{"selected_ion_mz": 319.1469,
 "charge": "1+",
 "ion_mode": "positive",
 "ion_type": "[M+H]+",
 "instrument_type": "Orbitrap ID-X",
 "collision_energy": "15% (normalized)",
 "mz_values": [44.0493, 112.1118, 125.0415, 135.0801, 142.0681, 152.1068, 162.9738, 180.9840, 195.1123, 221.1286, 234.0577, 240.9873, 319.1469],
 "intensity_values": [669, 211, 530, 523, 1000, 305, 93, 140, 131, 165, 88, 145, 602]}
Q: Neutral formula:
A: C17H22N2O2S
Q: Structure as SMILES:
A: COc1ccc(CCNC(=O)NC(C)Cc2cccs2)cc1
